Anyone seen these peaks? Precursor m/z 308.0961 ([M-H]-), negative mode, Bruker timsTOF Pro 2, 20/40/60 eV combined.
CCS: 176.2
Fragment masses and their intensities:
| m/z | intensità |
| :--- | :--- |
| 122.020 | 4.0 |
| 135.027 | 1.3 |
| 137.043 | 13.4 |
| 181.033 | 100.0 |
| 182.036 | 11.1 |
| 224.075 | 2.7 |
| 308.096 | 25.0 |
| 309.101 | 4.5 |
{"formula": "C15H19NO4S", "fragments": "137.043 C8H9S-, 122.020 C7H6S-", "smiles": "c1(C2CC2C(=O)N2CCOC(CC(=O)O)C2)sccc1C"}
